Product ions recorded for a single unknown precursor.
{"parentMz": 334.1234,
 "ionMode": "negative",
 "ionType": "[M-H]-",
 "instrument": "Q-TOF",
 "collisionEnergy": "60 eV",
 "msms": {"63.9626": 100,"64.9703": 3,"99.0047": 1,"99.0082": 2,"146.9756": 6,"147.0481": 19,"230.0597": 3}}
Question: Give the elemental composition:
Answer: C16H21N3O3S
Question: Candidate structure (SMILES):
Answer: O=S(=O)(CC1CCCC1)c1nnc(O)n1CCc1ccccc1
